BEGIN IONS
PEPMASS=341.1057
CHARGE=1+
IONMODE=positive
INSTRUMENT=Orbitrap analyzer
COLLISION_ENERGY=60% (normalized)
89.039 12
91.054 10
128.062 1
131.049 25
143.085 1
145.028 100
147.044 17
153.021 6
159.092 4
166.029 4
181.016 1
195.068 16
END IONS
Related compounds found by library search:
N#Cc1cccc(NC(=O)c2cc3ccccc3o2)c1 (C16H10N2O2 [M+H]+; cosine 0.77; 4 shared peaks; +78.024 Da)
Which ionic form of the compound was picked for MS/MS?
[M+H]+
What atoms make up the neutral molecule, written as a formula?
C19H17ClN2O2
Assign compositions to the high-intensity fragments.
195.068 C10H12ClN2+; 147.044 C9H7O2+; 145.028 C9H5O2+
Functional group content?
amide; aniline nitrogen; benzene ring; pyrrolidine; furan; aryl chloride
Compound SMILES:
O=C(Nc1cccc(Cl)c1N1CCCC1)c1cc2ccccc2o1
